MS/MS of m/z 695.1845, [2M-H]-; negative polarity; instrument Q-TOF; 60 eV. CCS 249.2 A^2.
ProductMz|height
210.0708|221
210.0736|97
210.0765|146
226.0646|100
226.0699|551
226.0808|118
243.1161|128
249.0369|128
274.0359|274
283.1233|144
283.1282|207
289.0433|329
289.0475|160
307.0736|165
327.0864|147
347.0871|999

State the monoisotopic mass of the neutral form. 348.0955. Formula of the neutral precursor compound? C14H18F2N2O4S. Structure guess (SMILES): CC(O)CNS(=O)(=O)c1ccc(C(=O)N2CC(F)C(F)C2)cc1.
